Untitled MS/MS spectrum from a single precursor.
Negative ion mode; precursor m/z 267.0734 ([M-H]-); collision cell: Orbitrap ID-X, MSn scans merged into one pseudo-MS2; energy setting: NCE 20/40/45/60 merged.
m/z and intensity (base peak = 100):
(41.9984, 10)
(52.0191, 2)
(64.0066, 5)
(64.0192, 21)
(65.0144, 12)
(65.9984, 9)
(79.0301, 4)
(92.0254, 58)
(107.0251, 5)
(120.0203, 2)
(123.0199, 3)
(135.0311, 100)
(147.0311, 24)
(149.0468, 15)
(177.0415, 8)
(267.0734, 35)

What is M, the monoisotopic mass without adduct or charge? 268.0808
Assigned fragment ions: 177.0415 C7H5N4O2-, 149.0468 C6H5N4O-, 147.0311 C6H3N4O-, 135.0311 C5H3N4O-
Assign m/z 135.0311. C5H3N4O-
Determine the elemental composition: C10H12N4O5
What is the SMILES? OCC1OC(n2ncc3c(O)ncnc32)C(O)C1O
